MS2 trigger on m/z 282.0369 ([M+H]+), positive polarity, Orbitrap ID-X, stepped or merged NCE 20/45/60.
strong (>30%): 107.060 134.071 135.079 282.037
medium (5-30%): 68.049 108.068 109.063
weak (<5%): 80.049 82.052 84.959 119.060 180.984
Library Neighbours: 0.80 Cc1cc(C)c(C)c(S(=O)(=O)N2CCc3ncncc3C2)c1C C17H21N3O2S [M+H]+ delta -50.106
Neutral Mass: 281.0293
Formula: C11H11N3O2S2
Fragments: 135.079 C7H9N3+, 134.071 C7H8N3+, 109.063 C5H7N3+, 108.068 C6H8N2+, 107.060 C6H7N2+
Smiles: O=S(=O)(Nc1cnc(C2CC2)nc1)c1ccsc1
